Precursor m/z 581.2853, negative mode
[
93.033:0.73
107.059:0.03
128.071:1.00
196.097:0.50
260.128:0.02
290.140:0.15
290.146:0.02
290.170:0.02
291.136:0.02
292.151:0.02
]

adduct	[2M-H]-
neutral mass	291.1471
formula	C16H21NO4
fragments	290.140 C16H20NO4-; 196.097 C10H14NO3-; 128.071 C6H10NO2-; 93.033 C6H5O-
smiles	CC1(C(=O)O)CCN(C(=O)CCCOc2ccccc2)C1
instrument	Bruker timsTOF Pro 2
collision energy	60 eV
ccs	240.3
